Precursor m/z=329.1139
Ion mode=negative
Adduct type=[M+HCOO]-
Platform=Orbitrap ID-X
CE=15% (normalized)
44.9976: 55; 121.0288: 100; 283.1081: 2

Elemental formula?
C16H16N2O3
Fragment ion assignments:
121.0288 C7H5O2-, 44.9976 CHO2-
Proposed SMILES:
c1cc(C(=O)NCCCOC(=O)c2ccccc2)ccn1
